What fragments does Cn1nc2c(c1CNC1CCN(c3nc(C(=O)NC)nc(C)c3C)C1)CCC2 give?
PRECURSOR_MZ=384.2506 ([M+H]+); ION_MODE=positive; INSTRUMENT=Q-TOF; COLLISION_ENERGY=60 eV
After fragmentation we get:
94.066=66
95.061=21 (C5H7N2+)
106.066=73 (C7H8N+)
107.071=65
119.061=30 (C7H7N2+)
120.069=34 (C7H8N2+)
135.092=999 (C8H11N2+)
Collision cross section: 189.9
